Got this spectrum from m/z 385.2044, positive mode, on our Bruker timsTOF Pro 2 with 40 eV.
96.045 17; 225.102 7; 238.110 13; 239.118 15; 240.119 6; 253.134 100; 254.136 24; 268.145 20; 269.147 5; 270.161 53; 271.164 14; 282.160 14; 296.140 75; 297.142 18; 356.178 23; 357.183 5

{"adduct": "[M+H]+", "formula": "C21H25FN4O2", "precursor_ion": "C21H26FN4O2+", "smiles": "COc1ccc(-c2ccnc(C3CCN(C(=O)C4(F)CCNC4)CC3)n2)cc1"}
